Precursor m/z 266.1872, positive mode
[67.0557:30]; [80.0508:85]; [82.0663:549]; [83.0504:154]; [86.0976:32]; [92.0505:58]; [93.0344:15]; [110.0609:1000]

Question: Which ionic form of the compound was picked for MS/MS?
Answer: [M+H]+
Question: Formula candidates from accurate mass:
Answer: C11H24FN3O3 (-0.9 ppm), C14H23N3O2 (+3.4 ppm), C13H28ClNO2 (-3.5 ppm), C7H20FN9O (+9.2 ppm), C11H27N3O2S (-9.3 ppm); 8 CHNOPSFCl formulas within 10 ppm
Question: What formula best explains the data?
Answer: C14H23N3O2
Question: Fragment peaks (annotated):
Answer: 110.0609 C6H8NO+; 83.0504 C5H7O+; 82.0663 C5H8N+
Question: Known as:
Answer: 3-ethyl-1-[2-(furan-2-yl)-2-(piperidin-1-yl)ethyl]urea
Question: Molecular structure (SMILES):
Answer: CCNC(=O)NCC(c1ccco1)N1CCCCC1
Question: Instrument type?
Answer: Bruker timsTOF Pro 2
Question: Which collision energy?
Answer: 40 eV
Question: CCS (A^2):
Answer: 161.1
